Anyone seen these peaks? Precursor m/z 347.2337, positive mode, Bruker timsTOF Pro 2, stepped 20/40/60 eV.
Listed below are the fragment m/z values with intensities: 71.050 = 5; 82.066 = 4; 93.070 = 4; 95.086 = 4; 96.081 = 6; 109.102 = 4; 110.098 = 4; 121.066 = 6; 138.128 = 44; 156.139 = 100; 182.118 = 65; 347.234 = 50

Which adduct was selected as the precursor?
[M+H]+
State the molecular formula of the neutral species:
C20H30N2O3
Which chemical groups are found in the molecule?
urea; benzene ring; piperidine
Suggested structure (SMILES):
c1c(CCNC(=O)N2CCC(C3CCCO3)CC2)cccc1OCC
